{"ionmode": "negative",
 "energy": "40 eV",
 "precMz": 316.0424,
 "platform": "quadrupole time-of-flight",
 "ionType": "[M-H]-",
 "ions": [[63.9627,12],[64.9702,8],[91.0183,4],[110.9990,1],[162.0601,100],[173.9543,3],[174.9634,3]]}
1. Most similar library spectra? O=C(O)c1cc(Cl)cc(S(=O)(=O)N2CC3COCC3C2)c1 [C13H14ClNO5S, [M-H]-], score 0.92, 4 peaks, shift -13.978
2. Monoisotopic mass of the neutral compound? 317.0489
3. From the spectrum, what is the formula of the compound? C13H16ClNO4S
4. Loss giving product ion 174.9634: C7H11NO2
5. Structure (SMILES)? O=C(O)c1ccc(Cl)c(S(=O)(=O)N2CCCCCC2)c1
